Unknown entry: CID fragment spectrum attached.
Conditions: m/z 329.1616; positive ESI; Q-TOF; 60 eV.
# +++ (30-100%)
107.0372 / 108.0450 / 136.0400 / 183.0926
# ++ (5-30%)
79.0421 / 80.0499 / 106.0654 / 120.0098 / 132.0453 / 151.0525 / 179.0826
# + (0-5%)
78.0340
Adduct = [M+H]+
Neutral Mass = 328.1535
Precursor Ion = C17H21N4O3+
Fragments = 183.0926 C12H11N2+; 136.0400 C7H6NO2+; 132.0453 C8H6NO+; 120.0098 C6H2NO2+; 108.0450 C6H6NO+; 106.0654 C7H8N+; 80.0499 C5H6N+; 79.0421 C5H5N+
Formula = C17H20N4O3
Rdbe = 10
Groups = amide; benzene ring
Smiles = CN(C)C(=O)Cc1ccc(NC(=O)c2cc(C(N)=O)cn2C)cc1
